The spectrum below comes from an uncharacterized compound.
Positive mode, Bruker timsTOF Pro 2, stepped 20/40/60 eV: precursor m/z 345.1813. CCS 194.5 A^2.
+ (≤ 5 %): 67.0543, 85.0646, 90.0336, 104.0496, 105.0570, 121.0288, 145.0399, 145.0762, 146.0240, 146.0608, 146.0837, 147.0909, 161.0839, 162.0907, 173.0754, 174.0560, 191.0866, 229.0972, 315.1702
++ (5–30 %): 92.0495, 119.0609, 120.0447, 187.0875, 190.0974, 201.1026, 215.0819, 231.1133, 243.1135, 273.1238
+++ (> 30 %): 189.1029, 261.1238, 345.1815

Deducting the [M+H]+ adduct from the precursor gives 345.1813 - 1.0073 = 344.1740 Da.
51 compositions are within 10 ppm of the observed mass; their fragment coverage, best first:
C19H24N2O4 +1.2 ppm, 91%
C12H24N8O2S -0.8 ppm, 83%
C12H21FN8O3 +5.7 ppm, 82%
Top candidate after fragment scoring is C19H24N2O4 at +1.2 ppm with RDBE 9.
Fragment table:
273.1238 C15H17N2O3+, loss of C4H8O
261.1238 C14H17N2O3+, loss of C5H8O
243.1135 C14H15N2O2+, loss of C5H10O2
215.0819 C12H11N2O2+, loss of C7H14O2
201.1026 C12H13N2O+, loss of C7H12O3
190.0974 C12H14O2+, loss of C7H11N2O2
189.1029 C11H13N2O+, loss of C8H12O3
187.0875 C11H11N2O+, loss of C8H14O3
120.0447 C7H6NO+, loss of C12H19NO3
Spectrum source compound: c1(C)nc(-c2ccc(NC(=O)CCOC3CCOCC3)cc2)oc1C, C19H24N2O4.
